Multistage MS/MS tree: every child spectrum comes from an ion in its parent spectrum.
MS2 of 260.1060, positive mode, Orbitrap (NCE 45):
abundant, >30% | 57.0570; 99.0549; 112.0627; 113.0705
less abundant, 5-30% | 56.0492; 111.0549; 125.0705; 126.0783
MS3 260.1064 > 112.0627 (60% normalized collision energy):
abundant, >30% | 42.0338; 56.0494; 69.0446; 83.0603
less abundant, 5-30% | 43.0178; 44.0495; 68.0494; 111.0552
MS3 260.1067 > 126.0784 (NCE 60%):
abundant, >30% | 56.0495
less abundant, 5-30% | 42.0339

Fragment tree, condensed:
C10H18N3O3S+ -(C5H10NO2S)-> C5H8N2O+
C10H18N3O3S+ -(C4H8NO2S)-> C6H10N2O+
{"adduct": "[M+H]+", "formula": "C10H17N3O3S", "smiles": "O=S(=O)(C1CC1)N1CCN2C(=O)N(C)CC2C1"}
